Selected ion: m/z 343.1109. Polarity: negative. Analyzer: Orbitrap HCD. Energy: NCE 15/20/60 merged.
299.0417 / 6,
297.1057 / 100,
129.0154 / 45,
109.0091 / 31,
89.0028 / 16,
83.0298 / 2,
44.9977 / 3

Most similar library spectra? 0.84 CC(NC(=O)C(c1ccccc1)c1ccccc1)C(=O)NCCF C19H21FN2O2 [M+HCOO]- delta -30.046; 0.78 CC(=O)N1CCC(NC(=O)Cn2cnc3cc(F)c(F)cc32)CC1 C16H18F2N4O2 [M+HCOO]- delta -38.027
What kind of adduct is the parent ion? [M+HCOO]-
What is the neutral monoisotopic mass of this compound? 298.1129
From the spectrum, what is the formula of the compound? C14H16F2N2O3
Determine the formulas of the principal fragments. 297.1057 C14H15F2N2O3-; 129.0154 C6H3F2O-; 109.0091 C6H2FO-; 89.0028 C6HO-
Give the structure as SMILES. CC(CN1CCCC1=O)NC(=O)c1c(F)ccc(O)c1F
